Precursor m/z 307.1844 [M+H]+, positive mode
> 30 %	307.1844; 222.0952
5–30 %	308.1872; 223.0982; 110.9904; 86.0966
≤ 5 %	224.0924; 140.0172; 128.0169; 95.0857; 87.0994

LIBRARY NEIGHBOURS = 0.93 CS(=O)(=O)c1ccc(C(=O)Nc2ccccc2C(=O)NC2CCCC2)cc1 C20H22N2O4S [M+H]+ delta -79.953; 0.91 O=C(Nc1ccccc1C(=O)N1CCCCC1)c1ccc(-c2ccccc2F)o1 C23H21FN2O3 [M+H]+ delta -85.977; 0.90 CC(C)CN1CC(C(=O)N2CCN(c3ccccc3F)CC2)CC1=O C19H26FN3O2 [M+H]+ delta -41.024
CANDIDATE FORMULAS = C17H26N2OS (+1.8 ppm), C9H22N8O4 (+2.4 ppm), C12H21F3N6 (-2.8 ppm), C9H22F4N6O (-6.5 ppm), C19H27ClO (+6.8 ppm); 20 CHNOPSFCl formulas within 10 ppm
FORMULA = C17H26N2OS
FRAGMENTS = 222.0952 C12H16NOS+; 140.0172 C6H6NOS+; 128.0169 C5H6NOS+; 110.9904 C5H3OS+; 86.0966 C5H12N+
RDBE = 6
GROUPS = amide, tertiary amine, piperidine, thiophene
SMILES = O=C(NCC1(N2CCCCC2)CCCCC1)c1cccs1
INSTRUMENT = Bruker timsTOF Pro 2
COLLISION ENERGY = 20 eV
CCS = 171.9
